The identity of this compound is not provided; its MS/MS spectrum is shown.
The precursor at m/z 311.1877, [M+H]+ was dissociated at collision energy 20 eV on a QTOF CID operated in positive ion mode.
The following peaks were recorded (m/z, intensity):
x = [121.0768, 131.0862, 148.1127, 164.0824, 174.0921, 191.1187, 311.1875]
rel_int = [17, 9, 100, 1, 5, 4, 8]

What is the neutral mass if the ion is [M+H]+? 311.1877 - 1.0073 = 310.1804 Da.
There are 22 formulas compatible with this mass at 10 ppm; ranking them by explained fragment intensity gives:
C15H23FN4O2 -0.3 ppm, 100%
C18H22N4O +3.4 ppm, 100%
C15H26N4OS -7.4 ppm, 100%
C16H27N2O2P -1.9 ppm, 99%
Rather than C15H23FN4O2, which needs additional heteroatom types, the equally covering C18H22N4O is selected (+3.4 ppm, RDBE 10).
Fragment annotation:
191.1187 C11H15N2O+, loss of C7H8N2
174.0921 C11H12NO+, loss of C7H11N3
148.1127 C10H14N+, loss of C8H9N3O
131.0862 C10H11+, loss of C8H12N4O
121.0768 C7H9N2+, loss of C11H14N2O
Cleavage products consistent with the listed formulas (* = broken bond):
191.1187 *NC(=O)N1CCc2ccccc2C1C
174.0921 *C(=O)N1CCc2ccccc2C1C
148.1127 *N1CCc2ccccc2C1C
131.0862 *CCc1ccccc1C(*)C
Final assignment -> 1-methyl-N-(4,5,6,7-tetrahydro-1H-indazol-6-yl)-1,2,3,4-tetrahydroisoquinoline-2-carboxamide, C18H22N4O, CC1c2ccccc2CCN1C(=O)NC1CCc2cn[nH]c2C1
